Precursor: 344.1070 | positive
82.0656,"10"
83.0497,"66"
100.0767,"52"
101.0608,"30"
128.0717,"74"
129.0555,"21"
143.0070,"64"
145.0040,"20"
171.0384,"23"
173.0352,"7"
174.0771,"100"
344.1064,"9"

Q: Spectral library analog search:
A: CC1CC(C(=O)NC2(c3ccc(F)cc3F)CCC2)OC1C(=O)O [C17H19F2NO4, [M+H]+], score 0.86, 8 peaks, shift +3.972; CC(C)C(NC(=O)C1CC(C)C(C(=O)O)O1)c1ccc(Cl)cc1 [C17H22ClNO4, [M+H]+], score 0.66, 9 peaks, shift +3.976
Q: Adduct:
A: [M+H]+
Q: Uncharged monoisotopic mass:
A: 343.0987
Q: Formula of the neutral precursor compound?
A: C16H19ClFNO4
Q: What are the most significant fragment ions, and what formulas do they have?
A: 174.0771 C7H12NO4+, 171.0384 C9H9ClF+, 129.0555 C6H9O3+, 128.0717 C6H10NO2+, 101.0608 C5H9O2+, 100.0767 C5H10NO+, 83.0497 C5H7O+, 82.0656 C5H8N+
Q: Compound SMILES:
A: CC1CC(C(=O)NC(C)(C)c2cccc(Cl)c2F)OC1C(=O)O
Q: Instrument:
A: Bruker timsTOF Pro 2
Q: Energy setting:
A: stepped 20/40/60 eV
Q: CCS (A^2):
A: 173.9
